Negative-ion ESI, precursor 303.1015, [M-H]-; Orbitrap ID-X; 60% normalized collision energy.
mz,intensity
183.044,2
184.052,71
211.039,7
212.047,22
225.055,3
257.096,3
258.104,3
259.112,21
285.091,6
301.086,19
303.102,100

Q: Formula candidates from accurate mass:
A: C14H17N4O2P (-0.4 ppm), C13H21FN2OS2 (+2.8 ppm), C20H16O3 (-3.8 ppm); 28 CHNOPSFCl formulas within 5 ppm
Q: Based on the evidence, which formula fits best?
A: C20H16O3
Q: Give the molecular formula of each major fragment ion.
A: 285.091 C20H13O2-, 259.112 C19H15O-, 212.047 C13H8O3-, 211.039 C13H7O3-, 184.052 C12H8O2-
Q: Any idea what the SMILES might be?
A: c1(O)c(Cc2ccccc2)c(O)c2c3c(cccc13)CCC2=O
